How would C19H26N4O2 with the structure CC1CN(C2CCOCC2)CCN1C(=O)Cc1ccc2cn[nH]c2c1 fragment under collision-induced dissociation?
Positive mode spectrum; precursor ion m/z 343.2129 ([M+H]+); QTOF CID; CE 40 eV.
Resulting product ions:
131.061/1.00 <C8H7N2+>
185.166/0.71 <C10H21N2O+>
101.108/0.51 <C5H13N2+>
113.108/0.31 <C6H13N2+>
202.098/0.10 <C11H12N3O+>
98.084/0.10 <C5H10N2+>
214.098/0.07 <C12H12N3O+>
84.081/0.07 <C5H10N+>
242.128/0.06 <C14H16N3O+>
271.156/0.03 <C15H19N4O+>
128.110/0.02
